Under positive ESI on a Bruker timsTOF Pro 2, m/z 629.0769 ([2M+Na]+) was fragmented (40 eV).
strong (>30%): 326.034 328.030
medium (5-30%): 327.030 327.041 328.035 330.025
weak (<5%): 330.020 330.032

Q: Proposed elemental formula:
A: C13H15Cl2NO3
Q: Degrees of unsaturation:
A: 6
